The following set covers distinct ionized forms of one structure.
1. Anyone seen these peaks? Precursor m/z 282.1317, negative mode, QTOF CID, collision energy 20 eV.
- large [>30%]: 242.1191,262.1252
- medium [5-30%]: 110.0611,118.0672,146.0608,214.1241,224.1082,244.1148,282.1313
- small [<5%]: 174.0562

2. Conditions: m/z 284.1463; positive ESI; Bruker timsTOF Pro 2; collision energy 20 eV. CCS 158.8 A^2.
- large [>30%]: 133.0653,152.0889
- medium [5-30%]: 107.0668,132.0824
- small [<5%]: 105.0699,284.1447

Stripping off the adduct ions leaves 283.1390 from 282.1317 as [M-H]-; 283.1390 from 284.1463 as [M+H]+.
1. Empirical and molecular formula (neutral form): C15H19F2NO2
2. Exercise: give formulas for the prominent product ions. from the [M-H]- precursor, 262.1252 C15H17FNO2-; 244.1148 C15H15FNO-; 242.1191 C15H16NO2-; 214.1241 C14H16NO-; 110.0611 C6H8NO-
3. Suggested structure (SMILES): C(C)(C)(CC(F)F)C(=O)NC1c2ccccc2CC1O
4. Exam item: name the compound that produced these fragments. 4,4-difluoro-N-[(1S,2R)-2-hydroxy-2,3-dihydro-1H-inden-1-yl]-2,2-dimethylbutanamide
